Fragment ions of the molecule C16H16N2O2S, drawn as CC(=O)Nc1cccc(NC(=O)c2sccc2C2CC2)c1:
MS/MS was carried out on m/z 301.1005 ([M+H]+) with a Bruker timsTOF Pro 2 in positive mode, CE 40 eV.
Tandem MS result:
**major, above 30% of base peak** 123.0267
**moderate, 5-30%** 151.0217, 97.0107, 79.0541, 135.0564
**minor, below 5%** 77.0385, 125.0423, 134.0604, 230.0515, 226.1108
